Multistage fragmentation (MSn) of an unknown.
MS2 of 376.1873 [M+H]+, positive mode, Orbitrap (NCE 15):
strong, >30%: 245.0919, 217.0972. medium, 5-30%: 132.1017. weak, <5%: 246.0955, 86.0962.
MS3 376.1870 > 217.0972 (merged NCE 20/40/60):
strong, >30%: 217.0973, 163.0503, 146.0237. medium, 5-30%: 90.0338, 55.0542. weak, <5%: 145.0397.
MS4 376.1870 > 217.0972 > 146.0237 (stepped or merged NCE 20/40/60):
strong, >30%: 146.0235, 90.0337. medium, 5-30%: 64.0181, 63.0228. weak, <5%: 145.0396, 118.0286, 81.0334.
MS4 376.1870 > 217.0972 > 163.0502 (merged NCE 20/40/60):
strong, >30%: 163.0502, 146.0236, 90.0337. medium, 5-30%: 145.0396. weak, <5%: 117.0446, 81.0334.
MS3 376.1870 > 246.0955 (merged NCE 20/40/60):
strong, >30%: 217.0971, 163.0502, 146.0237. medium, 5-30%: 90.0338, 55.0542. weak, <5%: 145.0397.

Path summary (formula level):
C19H26N3O5+ -(C7H13NO3)-> C12H13N2O2+ -(C4H9N)-> C8H4NO2+
C19H26N3O5+ -(C7H13NO3)-> C12H13N2O2+ -(C4H6)-> C8H7N2O2+
Q: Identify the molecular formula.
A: C19H25N3O5
Q: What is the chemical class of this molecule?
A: Carboxylic acids and derivatives
Q: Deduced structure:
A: CCC(C)C(NC(=O)C(C(C)C)n1c(=O)[nH]c2ccccc2c1=O)C(=O)O
Q: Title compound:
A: EiM07-17671
